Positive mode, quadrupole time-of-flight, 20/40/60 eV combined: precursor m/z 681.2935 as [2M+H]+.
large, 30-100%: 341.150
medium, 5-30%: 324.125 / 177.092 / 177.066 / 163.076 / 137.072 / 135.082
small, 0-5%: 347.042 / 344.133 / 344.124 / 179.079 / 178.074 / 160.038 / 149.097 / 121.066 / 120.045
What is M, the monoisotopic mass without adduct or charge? 340.1423. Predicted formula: C19H20N2O4. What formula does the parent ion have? C38H41N4O8+. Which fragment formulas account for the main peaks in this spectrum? 341.150 C19H21N2O4+, 324.125 C19H18NO4+, 177.092 C11H13O2+, 163.076 C10H11O2+, 135.082 C9H11O+. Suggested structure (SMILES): c1(NC(=O)COc2ccc(OC)cc2CC=C)ccc(C(N)=O)cc1. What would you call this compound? 4-{2-[4-methoxy-2-(prop-2-en-1-yl)phenoxy]acetamido}benzamide.
